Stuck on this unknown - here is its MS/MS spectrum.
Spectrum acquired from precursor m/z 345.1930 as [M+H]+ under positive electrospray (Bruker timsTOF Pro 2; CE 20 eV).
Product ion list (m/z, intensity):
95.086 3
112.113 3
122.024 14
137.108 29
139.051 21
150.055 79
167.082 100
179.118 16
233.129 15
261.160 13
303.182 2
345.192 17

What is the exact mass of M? 344.1848
Report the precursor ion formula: C18H25N4O3+
Write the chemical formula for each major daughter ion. 179.118 C10H15N2O+, 167.082 C8H11N2O2+, 150.055 C8H8NO2+, 139.051 C6H7N2O2+, 137.108 C8H13N2+
Determine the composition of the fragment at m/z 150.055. C8H8NO2+
Which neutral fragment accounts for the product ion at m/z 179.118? C8H10N2O2
Which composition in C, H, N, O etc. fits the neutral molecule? C18H24N4O3
IHD? 9
What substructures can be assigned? amide, pyridine
Annotated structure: CCOc1ncccc1C(=O)NC1(c2noc(C)n2)CCCCCC1
